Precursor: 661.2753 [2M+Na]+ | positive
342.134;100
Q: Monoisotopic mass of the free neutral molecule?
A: 319.1433
Q: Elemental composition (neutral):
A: C18H17N5O
Q: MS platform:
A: Bruker timsTOF Pro 2
Q: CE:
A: 20/40/60 eV combined
Q: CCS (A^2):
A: 261.7
